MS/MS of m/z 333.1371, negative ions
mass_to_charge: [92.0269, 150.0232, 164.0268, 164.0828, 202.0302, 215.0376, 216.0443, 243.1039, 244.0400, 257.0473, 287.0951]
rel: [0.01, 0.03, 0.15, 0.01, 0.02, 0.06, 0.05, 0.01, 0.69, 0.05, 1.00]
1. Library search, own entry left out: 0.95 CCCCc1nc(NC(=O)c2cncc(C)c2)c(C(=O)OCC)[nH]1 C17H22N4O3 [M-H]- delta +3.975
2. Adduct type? [M-H]-
3. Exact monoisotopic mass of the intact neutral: 334.1441
4. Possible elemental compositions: C8H21ClF2N8O2 (-0.1 ppm), C16H19FN4O3 (+0.8 ppm), C14H21F3N4S (+1.4 ppm), C11H23ClN8S (-3.3 ppm), C16H22ClF3N2 (+6.0 ppm); 54 CHNOPSFCl formulas within 10 ppm
5. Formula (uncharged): C16H19FN4O3
6. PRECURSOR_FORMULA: C16H18FN4O3-
7. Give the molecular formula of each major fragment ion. 287.0951 C14H12FN4O2-; 215.0376 C10H4FN4O-
8. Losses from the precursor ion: C2H6O (ethanol) to 287.0951
9. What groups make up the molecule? ester, amide, pyridine, imidazole, aryl fluoride
10. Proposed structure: C(=O)(OCC)c1[nH]c(CCCC)nc1NC(=O)c1cncc(F)c1
11. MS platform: Bruker timsTOF Pro 2
12. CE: 40 eV
13. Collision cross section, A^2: 184.5
